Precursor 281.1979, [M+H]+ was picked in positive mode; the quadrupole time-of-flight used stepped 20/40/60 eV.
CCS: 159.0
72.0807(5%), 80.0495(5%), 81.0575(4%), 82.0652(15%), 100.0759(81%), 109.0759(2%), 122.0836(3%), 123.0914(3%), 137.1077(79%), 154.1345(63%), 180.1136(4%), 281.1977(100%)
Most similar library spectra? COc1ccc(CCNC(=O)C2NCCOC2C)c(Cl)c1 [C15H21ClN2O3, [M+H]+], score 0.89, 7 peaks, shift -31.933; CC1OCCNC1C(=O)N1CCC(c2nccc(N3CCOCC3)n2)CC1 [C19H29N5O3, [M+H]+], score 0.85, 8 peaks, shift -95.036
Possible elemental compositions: C14H24N4O2 (+2.5 ppm), C12H29N2O3P (-3.4 ppm), C13H29ClN2O2 (-4.0 ppm), C9H25ClN8 (+5.5 ppm); 7 CHNOPSFCl formulas within 10 ppm
Determine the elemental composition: C14H24N4O2
Propose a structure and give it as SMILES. Cc1nn(C)c(C)c1CCNC(=O)C1NCCOC1C
